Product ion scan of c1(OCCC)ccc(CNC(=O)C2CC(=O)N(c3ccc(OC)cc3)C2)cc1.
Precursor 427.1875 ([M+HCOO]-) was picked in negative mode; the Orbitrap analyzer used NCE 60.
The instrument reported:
S 30-100%: 44.9977. M 5-30%: 246.1128 [C14H16NO3-] 218.1181 [C13H16NO2-] 97.0164 [C4H3NO2-]. W 0-5%: 203.0581 [C11H9NO3-] 120.0450 [C7H6NO-] 118.0294 [C7H4NO-] 41.9981 [CNO-].
